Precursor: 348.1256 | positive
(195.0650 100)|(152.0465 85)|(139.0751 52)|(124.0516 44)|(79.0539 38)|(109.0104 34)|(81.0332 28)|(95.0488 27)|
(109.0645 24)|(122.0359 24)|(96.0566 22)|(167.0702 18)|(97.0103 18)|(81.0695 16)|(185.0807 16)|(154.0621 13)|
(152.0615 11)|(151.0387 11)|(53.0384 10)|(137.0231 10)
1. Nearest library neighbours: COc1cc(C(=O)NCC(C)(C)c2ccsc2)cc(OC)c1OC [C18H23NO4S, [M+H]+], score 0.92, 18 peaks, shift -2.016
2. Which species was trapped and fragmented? [M+H]+
3. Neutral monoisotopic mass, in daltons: 347.1191
4. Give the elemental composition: C18H21NO4S
5. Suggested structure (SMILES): COc1cc(C(=O)NCC2(c3cccs3)CC2)cc(OC)c1OC
6. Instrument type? Orbitrap ID-X
7. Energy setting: NCE 60
